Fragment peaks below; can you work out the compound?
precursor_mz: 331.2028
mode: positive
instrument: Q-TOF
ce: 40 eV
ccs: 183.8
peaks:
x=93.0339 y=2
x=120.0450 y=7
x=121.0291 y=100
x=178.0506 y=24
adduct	[M+H]+
formula	C19H26N2O3
smiles	CC1CCC(N(C(=O)c2ccc(OCC(N)=O)cc2)C2CC2)CC1
